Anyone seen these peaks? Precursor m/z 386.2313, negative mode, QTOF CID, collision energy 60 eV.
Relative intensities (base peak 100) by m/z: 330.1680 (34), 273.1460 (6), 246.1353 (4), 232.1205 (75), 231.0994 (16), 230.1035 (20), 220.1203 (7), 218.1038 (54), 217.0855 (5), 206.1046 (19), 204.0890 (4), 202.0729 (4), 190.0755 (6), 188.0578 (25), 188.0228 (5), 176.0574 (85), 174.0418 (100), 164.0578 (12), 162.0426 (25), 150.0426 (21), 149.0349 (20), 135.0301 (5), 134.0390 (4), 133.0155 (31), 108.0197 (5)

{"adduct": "[M-H]-", "formula": "C19H29N7O2", "smiles": "C(C)(C)(C)n1ncc2c(=O)[nH]c(N3CCN(CC(=O)N4CCCC4)CC3)nc21", "name": "1-tert-butyl-6-{4-[2-oxo-2-(pyrrolidin-1-yl)ethyl]piperazin-1-yl}-1H,4H,5H-pyrazolo[3,4-d]pyrimidin-4-one"}
